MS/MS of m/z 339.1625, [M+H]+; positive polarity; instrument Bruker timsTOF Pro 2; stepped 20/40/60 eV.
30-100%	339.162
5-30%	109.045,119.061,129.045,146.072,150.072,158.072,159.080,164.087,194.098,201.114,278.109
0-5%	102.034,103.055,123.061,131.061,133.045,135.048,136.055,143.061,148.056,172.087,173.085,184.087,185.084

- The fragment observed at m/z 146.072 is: C8H8N3+
- What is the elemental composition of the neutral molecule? C19H19FN4O
- Structure, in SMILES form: Nc1nc(CN2CCOC(c3cccc(F)c3)C2)nc2ccccc12
